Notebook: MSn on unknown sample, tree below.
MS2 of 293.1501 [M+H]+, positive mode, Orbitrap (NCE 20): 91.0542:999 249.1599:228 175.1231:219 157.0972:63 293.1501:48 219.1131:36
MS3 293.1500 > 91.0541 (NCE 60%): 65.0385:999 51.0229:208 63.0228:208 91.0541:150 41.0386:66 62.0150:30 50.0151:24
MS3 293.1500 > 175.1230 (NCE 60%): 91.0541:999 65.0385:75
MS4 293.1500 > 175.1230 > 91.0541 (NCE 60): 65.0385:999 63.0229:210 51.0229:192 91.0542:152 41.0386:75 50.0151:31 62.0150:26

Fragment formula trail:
C15H21N2O4+ -(C8H14N2O4)-> C7H7+
C15H21N2O4+ -(C4H6O4)-> C11H15N2+ -(C4H8N2)-> C7H7+
Question: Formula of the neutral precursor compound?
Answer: C15H20N2O4
Question: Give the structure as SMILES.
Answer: C(=O)(OCc1ccccc1)N1CCNCC1C(=O)OCC
